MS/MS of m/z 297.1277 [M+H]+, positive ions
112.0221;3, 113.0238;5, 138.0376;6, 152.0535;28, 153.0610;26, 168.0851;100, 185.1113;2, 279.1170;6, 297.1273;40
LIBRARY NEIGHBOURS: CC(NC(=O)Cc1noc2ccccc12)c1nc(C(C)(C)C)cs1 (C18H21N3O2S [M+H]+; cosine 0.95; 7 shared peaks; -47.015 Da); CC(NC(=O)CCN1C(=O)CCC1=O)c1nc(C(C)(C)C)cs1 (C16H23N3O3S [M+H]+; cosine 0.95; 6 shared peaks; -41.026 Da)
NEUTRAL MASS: 296.1195
FORMULA: C14H20N2O3S
FRAGMENTS: 279.1170 C14H19N2O2S+, 168.0851 C9H14NS+, 153.0610 C8H11NS+, 152.0535 C8H10NS+, 138.0376 C7H8NS+, 113.0238 C5H5O3+
SMILES: CC(NC(=O)C1CC1C(=O)O)c1nc(C(C)(C)C)cs1
INSTRUMENT: Bruker timsTOF Pro 2
COLLISION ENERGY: 20/40/60 eV combined
CCS: 164.8
